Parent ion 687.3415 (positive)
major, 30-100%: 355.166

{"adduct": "[2M+Na]+", "formula": "C16H21FN6O", "instrument": "Bruker timsTOF Pro 2", "collision_energy": "20 eV", "ccs": "244.1"}
